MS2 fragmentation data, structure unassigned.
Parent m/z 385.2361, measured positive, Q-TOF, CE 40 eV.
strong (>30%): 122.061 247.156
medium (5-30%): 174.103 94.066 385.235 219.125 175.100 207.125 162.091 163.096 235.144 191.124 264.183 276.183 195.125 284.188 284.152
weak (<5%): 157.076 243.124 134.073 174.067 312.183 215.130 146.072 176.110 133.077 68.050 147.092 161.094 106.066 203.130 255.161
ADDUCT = [M+H]+
NEUTRAL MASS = 384.2274
FRAGMENTS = 247.156 C13H19N4O+, 219.125 C11H15N4O+, 174.103 C10H12N3+, 122.061 C7H8NO+, 94.066 C6H8N+
FORMULA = C20H28N6O2
SMILES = Cc1nc(C(=O)N(C)C)nc(N2CCC(NCc3cc(C4CC4)no3)C2)c1C
